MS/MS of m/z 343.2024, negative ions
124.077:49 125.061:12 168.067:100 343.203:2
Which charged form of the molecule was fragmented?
[M-H]-
Computed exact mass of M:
344.2100
Formula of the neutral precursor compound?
C20H28N2O3
Top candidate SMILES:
CCc1ccc(C2CCN(C(=O)NC3CCC(C(=O)O)CC3)C2)cc1
Instrument:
Bruker timsTOF Pro 2
Collision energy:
40 eV
Collision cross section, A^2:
215.1
